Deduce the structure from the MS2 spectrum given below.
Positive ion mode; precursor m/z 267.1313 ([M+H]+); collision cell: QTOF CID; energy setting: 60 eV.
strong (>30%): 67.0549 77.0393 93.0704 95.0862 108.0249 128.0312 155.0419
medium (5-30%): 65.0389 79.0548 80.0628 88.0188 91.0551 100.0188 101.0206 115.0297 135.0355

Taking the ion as [M+H]+, the neutral mass is 267.1313 - 1.0073 = 266.1240 Da.
Even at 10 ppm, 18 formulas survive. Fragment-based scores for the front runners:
C9H14N8O2 +0.2 ppm, 78%
C14H16F2N2O +3.6 ppm, 100%
C14H19FN2S -4.8 ppm, 81%
C17H15FN2 +7.9 ppm, 81%
Unlike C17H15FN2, C14H16F2N2O can explain m/z 128.0312, namely as C6H4F2N+.
Given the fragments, C14H16F2N2O is the most plausible formula (+3.6 ppm; RDBE 7).
Top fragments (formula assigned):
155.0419 C7H5F2N2+, loss of C7H12O
135.0355 C7H4FN2+, loss of C7H13FO
128.0312 C6H4F2N+, loss of C8H13NO
108.0249 C6H3FN+, loss of C8H14FNO
95.0862 C7H11+, loss of C7H6F2N2O
93.0704 C7H9+, loss of C7H8F2N2O
80.0628 C6H8+, loss of C8H9F2N2O
67.0549 C5H7+, loss of C9H10F2N2O
65.0389 C5H5+, loss of C9H12F2N2O
Here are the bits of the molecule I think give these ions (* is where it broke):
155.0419 *Nc1c(F)cc(C#N)cc1F
128.0312 *Nc1c(F)cc(*)cc1F
95.0862 *CC1(C)CCCC1*
93.0704 *CC1(C)CCCC1*
Confirmed: CC1(CO)CCCC1Nc1c(F)cc(C#N)cc1F (C14H16F2N2O).
